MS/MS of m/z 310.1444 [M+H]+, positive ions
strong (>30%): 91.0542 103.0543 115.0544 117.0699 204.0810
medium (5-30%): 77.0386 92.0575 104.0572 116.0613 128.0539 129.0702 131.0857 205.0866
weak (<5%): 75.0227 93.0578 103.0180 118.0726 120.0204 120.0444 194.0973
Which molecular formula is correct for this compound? C19H19NO3. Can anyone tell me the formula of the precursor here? C19H20NO3+. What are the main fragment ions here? 115.0544 C9H7+, 103.0543 C8H7+, 91.0542 C7H7+. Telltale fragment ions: 77.0386 = phenyl. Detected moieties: ester; amide; methoxy; benzene ring. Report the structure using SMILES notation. COC(=O)c1ccc(NC(=O)C2(c3ccccc3)CCC2)cc1. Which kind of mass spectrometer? Bruker timsTOF Pro 2. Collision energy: 60 eV. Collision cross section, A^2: 177.7.
